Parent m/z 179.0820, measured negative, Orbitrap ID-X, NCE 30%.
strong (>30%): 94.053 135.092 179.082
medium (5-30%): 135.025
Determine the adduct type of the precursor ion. [M-H]-
Possible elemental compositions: C4H13ClN6 (+1.4 ppm), C9H12N2O2 (-3.3 ppm)
Give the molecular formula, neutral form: C9H12N2O2
What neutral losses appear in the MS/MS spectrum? CO2 (carbon dioxide) to 135.092
Any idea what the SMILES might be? Cc1ncc2n1CCC(C(=O)O)C2
